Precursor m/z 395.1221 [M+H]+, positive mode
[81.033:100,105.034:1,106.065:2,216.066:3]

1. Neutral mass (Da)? 394.1140
2. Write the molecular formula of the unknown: C19H17F3N2O4
3. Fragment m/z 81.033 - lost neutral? C14H13F3N2O3
4. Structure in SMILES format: O=C(c1ccc(CN2C(=O)CCC2=O)cc1)N(Cc1ccco1)CC(F)(F)F
5. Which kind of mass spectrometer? Bruker timsTOF Pro 2
6. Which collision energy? 60 eV
7. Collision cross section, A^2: 190.6
